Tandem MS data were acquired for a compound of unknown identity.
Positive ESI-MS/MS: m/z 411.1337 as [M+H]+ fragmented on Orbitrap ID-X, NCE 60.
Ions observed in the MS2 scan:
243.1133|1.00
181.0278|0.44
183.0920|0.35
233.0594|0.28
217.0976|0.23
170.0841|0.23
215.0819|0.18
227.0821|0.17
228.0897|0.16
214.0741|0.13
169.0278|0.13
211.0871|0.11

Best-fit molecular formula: C20H19ClN6O2. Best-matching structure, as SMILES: COC(=O)c1ccc2nc(C3CCN(c4ncnc5[nH]cc(Cl)c45)CC3)[nH]c2c1.
